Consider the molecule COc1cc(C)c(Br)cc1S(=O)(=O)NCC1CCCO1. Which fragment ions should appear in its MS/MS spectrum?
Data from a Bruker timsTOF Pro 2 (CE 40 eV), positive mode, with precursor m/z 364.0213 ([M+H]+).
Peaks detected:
84.081	43
90.047	38
91.054	59
92.062	100
108.057	32
120.057	54
168.965	98
Ion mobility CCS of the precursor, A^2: 170.8
